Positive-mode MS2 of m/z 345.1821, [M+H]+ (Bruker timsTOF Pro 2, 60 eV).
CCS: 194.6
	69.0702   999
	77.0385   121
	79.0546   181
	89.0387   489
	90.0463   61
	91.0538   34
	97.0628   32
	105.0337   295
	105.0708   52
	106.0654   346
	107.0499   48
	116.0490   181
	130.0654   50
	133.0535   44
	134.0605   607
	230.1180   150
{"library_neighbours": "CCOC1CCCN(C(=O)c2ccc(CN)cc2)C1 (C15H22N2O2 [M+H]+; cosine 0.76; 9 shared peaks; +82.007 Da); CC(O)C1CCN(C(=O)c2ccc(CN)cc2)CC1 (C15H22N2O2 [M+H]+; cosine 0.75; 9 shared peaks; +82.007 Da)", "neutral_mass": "344.1736", "formula": "C19H24N2O4", "smiles": "O=C(NC1(C(=O)O)CCC1)c1ccc(CNC(=O)C2CCCC2)cc1"}
